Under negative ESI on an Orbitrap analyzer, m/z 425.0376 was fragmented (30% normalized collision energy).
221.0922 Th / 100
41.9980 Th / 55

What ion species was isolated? [M-H]-. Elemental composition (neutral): C17H19IN2O3. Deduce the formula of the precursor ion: C17H18IN2O3-. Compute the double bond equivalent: 9. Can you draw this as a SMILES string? CC1=C(C(=O)OC2CCCC2)C(c2cccc(I)c2)NC(=O)N1.
